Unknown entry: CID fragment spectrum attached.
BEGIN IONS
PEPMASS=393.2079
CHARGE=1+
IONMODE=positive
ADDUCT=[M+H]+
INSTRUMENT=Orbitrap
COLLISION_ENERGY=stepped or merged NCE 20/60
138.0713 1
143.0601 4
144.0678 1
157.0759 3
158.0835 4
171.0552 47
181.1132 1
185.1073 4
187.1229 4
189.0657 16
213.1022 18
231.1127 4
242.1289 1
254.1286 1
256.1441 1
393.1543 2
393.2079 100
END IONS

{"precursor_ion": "C23H26FN4O+", "formula": "C23H25FN4O", "name": "1-(4-FLUOROPHENYL)-4-[1-PROPYL-4-(PYRIDIN-4-YL)-1H-PYRROLE-2-CARBONYL]PIPERAZINE", "smiles": "CCCn1cc(-c2ccncc2)cc1C(=O)N1CCN(c2ccc(F)cc2)CC1"}
